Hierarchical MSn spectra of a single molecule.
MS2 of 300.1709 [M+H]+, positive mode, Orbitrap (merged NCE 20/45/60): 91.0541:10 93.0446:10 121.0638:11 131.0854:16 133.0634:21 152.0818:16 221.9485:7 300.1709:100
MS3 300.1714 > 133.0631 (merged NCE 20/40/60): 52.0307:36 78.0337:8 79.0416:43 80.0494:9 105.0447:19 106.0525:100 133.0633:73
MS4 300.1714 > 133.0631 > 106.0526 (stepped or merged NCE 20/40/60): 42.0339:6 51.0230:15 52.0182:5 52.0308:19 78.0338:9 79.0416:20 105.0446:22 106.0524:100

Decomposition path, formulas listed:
C17H22N3O2+ -(C10H15O2)-> C7H7N3+ -(CHN)-> C6H6N2+
Formula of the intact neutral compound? C17H21N3O2. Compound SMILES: COCc1cc(N2CCC(c3ccccc3OC)C2)ncn1.
